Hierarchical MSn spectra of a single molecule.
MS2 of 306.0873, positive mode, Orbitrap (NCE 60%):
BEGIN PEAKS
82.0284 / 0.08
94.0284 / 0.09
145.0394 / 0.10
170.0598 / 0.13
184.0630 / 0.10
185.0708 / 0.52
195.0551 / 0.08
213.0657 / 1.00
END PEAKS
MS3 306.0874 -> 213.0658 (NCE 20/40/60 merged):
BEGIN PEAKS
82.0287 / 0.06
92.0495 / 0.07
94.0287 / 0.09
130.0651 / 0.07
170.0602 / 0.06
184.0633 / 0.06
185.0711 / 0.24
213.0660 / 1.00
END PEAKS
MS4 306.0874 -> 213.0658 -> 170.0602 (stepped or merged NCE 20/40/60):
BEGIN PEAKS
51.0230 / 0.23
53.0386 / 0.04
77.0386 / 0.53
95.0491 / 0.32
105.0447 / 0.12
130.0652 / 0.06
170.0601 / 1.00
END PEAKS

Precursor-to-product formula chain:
C17H12N3O3+ -(C5H3NO)-> C12H9N2O2+ -(CHNO)-> C11H8NO+
Precursor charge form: [M+H]+. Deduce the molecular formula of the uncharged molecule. C17H11N3O3. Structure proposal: O=c1c2ccccc2nc(-c2ccco2)n1N=Cc1ccco1.
